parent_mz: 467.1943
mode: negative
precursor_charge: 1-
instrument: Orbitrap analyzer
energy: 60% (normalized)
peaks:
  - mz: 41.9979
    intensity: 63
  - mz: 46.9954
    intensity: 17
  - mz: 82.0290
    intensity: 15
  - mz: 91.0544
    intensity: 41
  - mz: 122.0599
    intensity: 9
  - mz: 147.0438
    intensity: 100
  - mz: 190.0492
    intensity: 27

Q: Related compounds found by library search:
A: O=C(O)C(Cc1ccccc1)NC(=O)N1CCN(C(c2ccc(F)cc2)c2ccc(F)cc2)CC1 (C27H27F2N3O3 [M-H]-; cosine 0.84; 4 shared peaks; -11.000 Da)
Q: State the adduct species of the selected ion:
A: [M-H]-
Q: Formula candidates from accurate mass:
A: C21H29FN4O7 (-1.0 ppm), C23H36Cl2F2O3 (+1.3 ppm), C24H28N4O6 (+1.5 ppm), C17H31ClF2N8OS (+3.8 ppm), C19H37ClN4O3S2 (+4.3 ppm); 121 CHNOPSFCl formulas within 5 ppm
Q: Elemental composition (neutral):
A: C24H28N4O6
Q: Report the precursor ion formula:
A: C24H27N4O6-
